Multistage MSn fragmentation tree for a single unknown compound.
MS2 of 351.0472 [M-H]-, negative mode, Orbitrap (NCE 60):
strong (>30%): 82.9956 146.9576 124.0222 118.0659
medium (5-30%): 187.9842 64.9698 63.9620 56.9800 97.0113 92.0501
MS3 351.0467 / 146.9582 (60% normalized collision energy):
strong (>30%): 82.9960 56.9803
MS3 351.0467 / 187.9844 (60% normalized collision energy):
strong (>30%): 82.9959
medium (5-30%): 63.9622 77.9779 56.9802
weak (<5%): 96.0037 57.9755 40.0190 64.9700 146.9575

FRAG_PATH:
C15H15N2O4S2-, minus C11H12N2O2 gives C4H3O2S2-
C15H15N2O4S2-, minus C9H9NO2 gives C6H6NO2S2-
1. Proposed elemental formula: C15H16N2O4S2
2. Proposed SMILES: O=C(O)c1cc(S(=O)(=O)N2CCN(c3ccccc3)CC2)cs1
